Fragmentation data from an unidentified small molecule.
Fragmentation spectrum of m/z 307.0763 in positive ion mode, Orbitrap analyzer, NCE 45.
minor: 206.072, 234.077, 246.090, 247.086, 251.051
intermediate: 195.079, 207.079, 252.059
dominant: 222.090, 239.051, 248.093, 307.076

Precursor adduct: [M+H]+. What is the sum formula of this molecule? C15H10N6S. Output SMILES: Cc1cc(Sc2ncn[nH]2)n2c(nc3ccccc32)c1C#N. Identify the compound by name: 3-methyl-1-(1H-1,2,4-triazol-5-ylsulfanyl)pyrido[1,2-a]benzimidazole-4-carbonitrile.
